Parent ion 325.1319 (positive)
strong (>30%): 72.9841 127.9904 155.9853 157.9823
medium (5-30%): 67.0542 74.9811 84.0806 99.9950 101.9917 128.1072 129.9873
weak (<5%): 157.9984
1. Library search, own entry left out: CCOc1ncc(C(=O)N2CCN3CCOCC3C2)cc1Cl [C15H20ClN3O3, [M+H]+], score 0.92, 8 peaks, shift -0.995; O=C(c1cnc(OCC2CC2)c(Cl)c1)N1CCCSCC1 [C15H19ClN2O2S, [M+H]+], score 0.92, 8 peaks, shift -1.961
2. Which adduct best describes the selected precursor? [M+H]+
3. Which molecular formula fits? C16H21ClN2O3
4. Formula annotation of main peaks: 155.9853 C6H3ClNO2+; 127.9904 C5H3ClNO+; 99.9950 C4H3ClN+
5. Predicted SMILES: CC(C)Oc1ncc(C(=O)N2CCOC3CCCC32)cc1Cl
6. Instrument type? Bruker timsTOF Pro 2
7. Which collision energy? 60 eV
8. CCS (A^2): 179.4
